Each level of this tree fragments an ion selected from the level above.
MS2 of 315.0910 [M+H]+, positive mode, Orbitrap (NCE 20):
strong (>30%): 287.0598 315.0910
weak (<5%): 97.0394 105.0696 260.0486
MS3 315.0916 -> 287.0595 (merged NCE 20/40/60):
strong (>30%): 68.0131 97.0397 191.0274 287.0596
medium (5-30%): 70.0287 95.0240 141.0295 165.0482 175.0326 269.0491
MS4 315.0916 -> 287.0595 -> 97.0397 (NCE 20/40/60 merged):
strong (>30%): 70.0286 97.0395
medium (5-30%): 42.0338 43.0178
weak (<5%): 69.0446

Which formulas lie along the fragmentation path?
C15H15N4O2S+ -(C2H4)-> C13H11N4O2S+ -(C9H6N2OS)-> C4H5N2O+
1. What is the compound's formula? C15H14N4O2S
2. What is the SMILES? CCOc1cc(C(=O)Nc2nc3c(C)cccc3s2)ncn1
3. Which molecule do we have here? 6-ethoxy-N-(4-methyl-1,3-benzothiazol-2-yl)pyrimidine-4-carboxamide
